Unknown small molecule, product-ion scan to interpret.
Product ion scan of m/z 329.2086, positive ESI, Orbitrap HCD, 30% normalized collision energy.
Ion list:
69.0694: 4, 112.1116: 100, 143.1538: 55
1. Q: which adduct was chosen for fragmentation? [M+H]+
2. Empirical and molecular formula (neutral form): C17H24N6O
3. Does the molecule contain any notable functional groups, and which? tertiary amine; urea; benzene ring; piperidine
4. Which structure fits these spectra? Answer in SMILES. n1(-c2ccccc2)ncc(NC(=O)N(C)C2CCN(C)CC2C)n1
